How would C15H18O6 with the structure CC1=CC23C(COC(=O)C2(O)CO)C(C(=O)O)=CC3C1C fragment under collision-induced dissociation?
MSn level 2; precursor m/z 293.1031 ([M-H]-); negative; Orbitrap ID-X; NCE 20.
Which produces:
LARGE, above 30% of base peak: m/z 293.1015
MEDIUM, 5-30%: m/z 103.0033; 145.1020; 219.1017; 249.1120; 263.0911
SMALL, below 5%: m/z 147.1176; 187.1122; 231.1016
